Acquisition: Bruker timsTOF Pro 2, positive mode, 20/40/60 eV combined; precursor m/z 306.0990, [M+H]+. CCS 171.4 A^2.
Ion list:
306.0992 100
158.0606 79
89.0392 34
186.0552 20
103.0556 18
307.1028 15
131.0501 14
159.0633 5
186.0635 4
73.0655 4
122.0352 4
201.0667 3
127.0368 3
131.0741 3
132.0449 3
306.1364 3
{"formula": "C16H11N5O2", "smiles": "c1cccc2cc(-c3nc(-c4ccncn4)no3)n(C)c(=O)c12"}
